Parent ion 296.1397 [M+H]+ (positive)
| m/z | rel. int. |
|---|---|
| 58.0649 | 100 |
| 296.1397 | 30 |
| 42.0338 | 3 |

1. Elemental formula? C17H17N3O2
2. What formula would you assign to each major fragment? 58.0649 C3H8N+
3. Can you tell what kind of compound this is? Benzoquinolines
4. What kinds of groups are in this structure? amide, tertiary amine, benzene ring, pyridine
5. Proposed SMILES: c1c(NC(=O)CN(C)C)ccc2[nH]c(=O)c3ccccc3c12
6. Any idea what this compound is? PJ34
7. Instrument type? Orbitrap ID-X
8. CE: NCE 15/20/60 merged
